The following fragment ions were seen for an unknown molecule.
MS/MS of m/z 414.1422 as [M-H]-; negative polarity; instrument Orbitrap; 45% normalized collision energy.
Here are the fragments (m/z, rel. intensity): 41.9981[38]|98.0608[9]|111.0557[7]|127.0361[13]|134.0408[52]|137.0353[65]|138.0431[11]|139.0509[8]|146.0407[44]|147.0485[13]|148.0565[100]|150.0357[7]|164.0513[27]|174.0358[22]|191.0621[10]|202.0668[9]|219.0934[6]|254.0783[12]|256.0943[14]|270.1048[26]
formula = C22H20F3N3O2
groups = amide; lactam; benzene ring; indole; aryl fluoride
smiles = O=C(Cc1c[nH]c2ccc(F)cc12)NC1CCCN(Cc2ccc(F)cc2F)C1=O
